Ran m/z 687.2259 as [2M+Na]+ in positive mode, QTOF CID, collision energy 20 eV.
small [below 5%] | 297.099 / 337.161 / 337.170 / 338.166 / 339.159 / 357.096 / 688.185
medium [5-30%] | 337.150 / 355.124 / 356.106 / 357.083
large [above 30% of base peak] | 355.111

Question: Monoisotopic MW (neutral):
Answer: 332.1195
Question: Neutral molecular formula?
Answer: C17H20N2O3S
Question: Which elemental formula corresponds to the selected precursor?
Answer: C34H40N4NaO6S2+
